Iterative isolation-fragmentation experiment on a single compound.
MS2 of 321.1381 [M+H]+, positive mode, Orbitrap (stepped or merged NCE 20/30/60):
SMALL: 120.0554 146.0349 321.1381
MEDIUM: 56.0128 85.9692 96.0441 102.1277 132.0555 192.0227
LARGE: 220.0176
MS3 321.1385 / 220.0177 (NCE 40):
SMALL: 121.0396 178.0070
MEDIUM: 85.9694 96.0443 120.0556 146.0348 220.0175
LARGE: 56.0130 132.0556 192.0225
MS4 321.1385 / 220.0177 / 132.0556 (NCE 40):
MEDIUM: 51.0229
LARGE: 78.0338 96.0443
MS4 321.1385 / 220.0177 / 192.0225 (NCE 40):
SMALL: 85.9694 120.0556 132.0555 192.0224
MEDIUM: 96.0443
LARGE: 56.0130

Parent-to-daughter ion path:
C15H21N4O2S+, minus C6H15N gives C9H6N3O2S+, minus CO gives C8H6N3OS+
Question: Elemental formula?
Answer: C15H20N4O2S
Question: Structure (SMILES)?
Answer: CC(C)N(C(=O)CSc1nc(=O)n2ccccc2n1)C(C)C
